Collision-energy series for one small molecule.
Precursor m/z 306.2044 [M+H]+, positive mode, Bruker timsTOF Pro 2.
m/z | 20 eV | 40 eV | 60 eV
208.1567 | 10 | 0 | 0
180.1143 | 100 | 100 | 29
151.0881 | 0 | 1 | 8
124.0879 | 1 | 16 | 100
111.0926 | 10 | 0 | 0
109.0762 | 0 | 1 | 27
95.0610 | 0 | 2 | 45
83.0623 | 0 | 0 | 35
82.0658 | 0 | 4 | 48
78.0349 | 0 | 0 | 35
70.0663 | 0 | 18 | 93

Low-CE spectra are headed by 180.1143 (C9H14N3O+); high-CE spectra are headed by 124.0879 (C6H10N3+).
Assigned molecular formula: C14H23N7O
Structure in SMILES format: CCCCn1nnnc1CN1CCCC1c1noc(CC)n1
